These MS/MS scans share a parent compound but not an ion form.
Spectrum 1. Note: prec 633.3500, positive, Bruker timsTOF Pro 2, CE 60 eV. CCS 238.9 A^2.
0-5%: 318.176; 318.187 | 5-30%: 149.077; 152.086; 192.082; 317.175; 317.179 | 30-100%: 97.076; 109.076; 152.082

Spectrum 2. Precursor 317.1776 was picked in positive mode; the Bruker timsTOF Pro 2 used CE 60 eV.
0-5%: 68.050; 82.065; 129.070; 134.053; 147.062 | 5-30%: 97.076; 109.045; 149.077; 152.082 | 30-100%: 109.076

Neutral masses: 316.1714 from 633.3500 as [2M+H]+; 316.1703 from 317.1776 as [M+H]+.
formula: C17H21FN4O
fragments: from the [2M+H]+ precursor, 192.082 C11H11FNO+; 152.086 C9H11FN+; 152.082 C7H10N3O+; 109.076 C6H9N2+; 97.076 C5H9N2+
smiles: c1cc(C2CCCN2C(=O)NCc2cnn(C)c2C)ccc1F
name: N-[(1,5-dimethyl-1H-pyrazol-4-yl)methyl]-2-(4-fluorophenyl)pyrrolidine-1-carboxamide
